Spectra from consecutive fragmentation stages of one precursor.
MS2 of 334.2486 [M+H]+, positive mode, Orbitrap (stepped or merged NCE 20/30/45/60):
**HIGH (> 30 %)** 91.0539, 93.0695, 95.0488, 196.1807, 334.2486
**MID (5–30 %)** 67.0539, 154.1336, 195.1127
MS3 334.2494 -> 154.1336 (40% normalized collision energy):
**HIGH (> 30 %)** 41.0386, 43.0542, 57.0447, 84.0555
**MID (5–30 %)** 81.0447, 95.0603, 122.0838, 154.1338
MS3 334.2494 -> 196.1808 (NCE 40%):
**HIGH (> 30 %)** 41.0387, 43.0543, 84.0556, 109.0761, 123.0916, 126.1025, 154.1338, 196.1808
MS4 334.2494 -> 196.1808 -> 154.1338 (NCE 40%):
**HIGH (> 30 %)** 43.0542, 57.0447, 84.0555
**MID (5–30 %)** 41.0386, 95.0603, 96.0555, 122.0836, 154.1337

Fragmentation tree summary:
C19H32N3O2+ -(C11H16O2)-> C8H16N3+
C19H32N3O2+ -(C8H10O2)-> C11H22N3+ -(C3H6)-> C8H16N3+
Question: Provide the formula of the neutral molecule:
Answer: C19H31N3O2
Question: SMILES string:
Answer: O1CCC2(CC1)CC2C(=O)Nc1cnn(CCC(C)C)c1C(C)C
